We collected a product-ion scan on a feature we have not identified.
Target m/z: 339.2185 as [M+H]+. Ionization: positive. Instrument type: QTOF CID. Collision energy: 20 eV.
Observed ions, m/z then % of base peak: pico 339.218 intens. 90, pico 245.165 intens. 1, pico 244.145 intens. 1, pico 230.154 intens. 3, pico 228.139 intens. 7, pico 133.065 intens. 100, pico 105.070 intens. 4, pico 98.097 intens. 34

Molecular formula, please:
C20H26N4O
Canonical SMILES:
Cc1ccc(C)c(C(=O)N(Cc2cncnc2)C2CCCNCC2)c1
Compound:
N-(azepan-4-yl)-2,5-dimethyl-N-[(pyrimidin-5-yl)methyl]benzamide
